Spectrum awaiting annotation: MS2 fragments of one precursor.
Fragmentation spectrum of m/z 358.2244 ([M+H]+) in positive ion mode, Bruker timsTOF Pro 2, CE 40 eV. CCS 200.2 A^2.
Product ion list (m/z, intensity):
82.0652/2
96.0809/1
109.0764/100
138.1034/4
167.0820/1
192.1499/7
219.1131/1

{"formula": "C19H27N5O2", "smiles": "C(Cc1cnn(C)c1)N1CCC(Oc2ccc(C(=O)N(C)C)cn2)CC1"}
